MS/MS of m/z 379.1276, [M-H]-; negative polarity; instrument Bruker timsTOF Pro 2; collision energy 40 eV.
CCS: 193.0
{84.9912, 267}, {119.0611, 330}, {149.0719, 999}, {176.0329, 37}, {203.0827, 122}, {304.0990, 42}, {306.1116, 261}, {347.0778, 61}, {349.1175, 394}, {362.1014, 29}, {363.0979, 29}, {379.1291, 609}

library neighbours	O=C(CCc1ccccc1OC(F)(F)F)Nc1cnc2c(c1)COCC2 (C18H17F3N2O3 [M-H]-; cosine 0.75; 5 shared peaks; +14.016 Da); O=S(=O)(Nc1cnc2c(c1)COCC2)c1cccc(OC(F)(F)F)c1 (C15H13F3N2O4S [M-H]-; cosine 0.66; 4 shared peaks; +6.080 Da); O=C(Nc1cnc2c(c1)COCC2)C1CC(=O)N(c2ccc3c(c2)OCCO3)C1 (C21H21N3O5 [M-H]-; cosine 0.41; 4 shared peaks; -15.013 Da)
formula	C19H19F3N2O3
fragments	349.1175 C18H16F3N2O2-, 149.0719 C8H9N2O-, 119.0611 C7H7N2-
smiles	CC(Cc1ccc(OC(F)(F)F)cc1)C(=O)Nc1cnc2c(c1)COCC2
